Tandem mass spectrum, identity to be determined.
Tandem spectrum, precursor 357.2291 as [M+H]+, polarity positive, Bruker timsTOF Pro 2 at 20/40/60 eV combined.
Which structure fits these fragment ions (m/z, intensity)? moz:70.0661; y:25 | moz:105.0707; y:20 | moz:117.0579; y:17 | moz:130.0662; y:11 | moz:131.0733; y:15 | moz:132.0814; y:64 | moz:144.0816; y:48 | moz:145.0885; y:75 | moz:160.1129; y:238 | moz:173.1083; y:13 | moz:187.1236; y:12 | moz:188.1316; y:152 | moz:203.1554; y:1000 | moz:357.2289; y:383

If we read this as [M+H]+, the neutral should be 357.2291 - 1.0073 = 356.2218 Da.
Elemental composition C20H28N4O2 (+1.7 ppm, RDBE 9), picked from 36 formulas within 10 ppm.
Peak-by-peak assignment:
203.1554 C13H19N2+, loss of C7H10N2O2
188.1316 C12H16N2+, loss of C8H13N2O2
160.1129 C11H14N+, loss of C9H15N3O2
145.0885 C10H11N+, loss of C10H18N3O2
144.0816 C10H10N+, loss of C10H19N3O2
132.0814 C9H10N+, loss of C11H19N3O2
Verdict: 1-(2,3-dimethylphenyl)-4-{[5-(oxan-3-yl)-1,3,4-oxadiazol-2-yl]methyl}piperazine, formula C20H28N4O2, SMILES Cc1cccc(N2CCN(Cc3nnc(C4CCCOC4)o3)CC2)c1C.
